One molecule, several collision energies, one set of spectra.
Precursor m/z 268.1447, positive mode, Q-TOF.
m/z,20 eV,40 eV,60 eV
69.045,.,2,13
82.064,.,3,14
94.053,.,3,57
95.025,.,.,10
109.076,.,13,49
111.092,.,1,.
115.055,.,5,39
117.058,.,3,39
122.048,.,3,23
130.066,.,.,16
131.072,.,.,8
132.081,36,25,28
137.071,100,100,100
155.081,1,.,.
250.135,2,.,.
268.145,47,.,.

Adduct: [M+H-NH3]+
Formula: C16H20N4O
Smiles: CC(C)c1nc(C(=O)NC2Cc3ccccc3C2N)c[nH]1
